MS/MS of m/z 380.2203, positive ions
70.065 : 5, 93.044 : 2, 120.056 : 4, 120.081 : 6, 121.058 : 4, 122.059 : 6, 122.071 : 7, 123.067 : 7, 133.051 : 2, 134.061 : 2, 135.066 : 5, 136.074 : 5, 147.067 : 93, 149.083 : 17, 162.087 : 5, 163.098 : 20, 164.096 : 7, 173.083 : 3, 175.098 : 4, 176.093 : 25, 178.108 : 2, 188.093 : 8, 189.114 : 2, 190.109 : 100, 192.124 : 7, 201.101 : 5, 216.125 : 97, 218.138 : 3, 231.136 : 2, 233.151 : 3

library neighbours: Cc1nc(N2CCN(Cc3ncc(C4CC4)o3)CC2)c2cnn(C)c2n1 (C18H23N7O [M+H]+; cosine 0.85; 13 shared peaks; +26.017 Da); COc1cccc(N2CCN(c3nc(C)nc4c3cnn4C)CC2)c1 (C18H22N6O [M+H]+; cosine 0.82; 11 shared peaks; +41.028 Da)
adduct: [M+H]+
neutral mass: 379.2121
formula: C20H25N7O
fragments: 216.125 C11H14N5+, 190.109 C9H12N5+, 176.093 C8H10N5+, 149.083 C7H9N4+, 147.067 C7H7N4+
rdbe: 12
groups: amide; tertiary amine; benzene ring; piperazine; pyrazole; pyrimidine
smiles: Cc1nc(N2CCN(C(C)C(=O)Nc3ccccc3)CC2)c2cnn(C)c2n1
instrument: Bruker timsTOF Pro 2
collision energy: 60 eV
ccs: 196.1
